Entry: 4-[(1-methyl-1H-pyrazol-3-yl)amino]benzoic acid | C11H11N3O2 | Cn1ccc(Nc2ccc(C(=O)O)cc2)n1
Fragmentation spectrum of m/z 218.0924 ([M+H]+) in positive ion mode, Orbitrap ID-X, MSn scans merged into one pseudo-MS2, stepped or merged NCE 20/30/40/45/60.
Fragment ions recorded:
218.093 100 C11H12N3O2+
174.103 64 C10H12N3+
92.049 24 C6H6N+
173.095 22 C10H11N3+
172.087 14 C10H10N3+
65.038 14
96.056 14 C4H6N3+
159.079 10 C9H9N3+
130.065 9
131.060 9
106.065 8
95.049 8 C6H7O+
97.063 7 C4H7N3+
200.082 6 C11H10N3O+
158.071 6 C9H8N3+
104.049 5 C7H6N+
132.068 5
145.076 5
144.081 3
93.057 3 C6H7N+
